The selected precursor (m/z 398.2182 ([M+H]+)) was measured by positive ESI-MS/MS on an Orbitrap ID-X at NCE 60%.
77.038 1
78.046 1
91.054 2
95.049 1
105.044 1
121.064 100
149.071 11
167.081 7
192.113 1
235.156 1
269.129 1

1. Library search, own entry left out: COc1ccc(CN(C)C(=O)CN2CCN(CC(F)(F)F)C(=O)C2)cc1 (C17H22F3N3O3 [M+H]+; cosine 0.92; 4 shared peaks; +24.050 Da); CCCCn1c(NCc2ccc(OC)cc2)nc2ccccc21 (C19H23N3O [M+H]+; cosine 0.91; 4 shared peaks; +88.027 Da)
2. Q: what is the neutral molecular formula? C21H27N5O3
3. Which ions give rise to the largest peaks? 149.071 C8H9N2O+, 121.064 C8H9O+
4. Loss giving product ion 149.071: C13H19N3O2
5. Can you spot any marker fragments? 121.064 = methoxybenzyl, 91.054 = benzyl/tropylium
6. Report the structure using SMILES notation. COc1ccc(CNC(=O)N2CCN(C(=O)c3cc4n(n3)CCCC4)CC2)cc1
